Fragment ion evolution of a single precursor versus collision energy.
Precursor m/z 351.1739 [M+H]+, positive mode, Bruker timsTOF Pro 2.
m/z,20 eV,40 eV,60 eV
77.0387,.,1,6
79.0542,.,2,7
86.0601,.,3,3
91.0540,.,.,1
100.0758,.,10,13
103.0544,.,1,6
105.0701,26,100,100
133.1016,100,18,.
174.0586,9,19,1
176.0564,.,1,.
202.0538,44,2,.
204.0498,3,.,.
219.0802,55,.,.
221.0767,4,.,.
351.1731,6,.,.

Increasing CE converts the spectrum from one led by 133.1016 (C10H13+) to one led by 105.0701 (C8H9+).
Major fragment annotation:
202.0538 C8H12NO3S+; 174.0586 C7H12NO2S+; 133.1016 C10H13+; 105.0701 C8H9+; 100.0758 C5H10NO+
Neutral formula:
C18H26N2O3S
Inferred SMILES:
CCC(NC(=O)CSCC(=O)N1CCOCC1)c1ccc(C)cc1
